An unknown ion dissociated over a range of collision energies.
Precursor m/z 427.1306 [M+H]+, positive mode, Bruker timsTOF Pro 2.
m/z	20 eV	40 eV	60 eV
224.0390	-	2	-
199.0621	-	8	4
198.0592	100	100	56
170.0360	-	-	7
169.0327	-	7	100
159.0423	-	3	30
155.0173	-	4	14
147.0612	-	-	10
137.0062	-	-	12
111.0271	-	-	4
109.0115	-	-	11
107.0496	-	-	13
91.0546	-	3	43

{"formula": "C20H21F3N2O3S", "smiles": "CC(Cc1ccccc1C(F)(F)F)NC(=O)N1CCS(=O)(=O)c2ccccc2C1"}
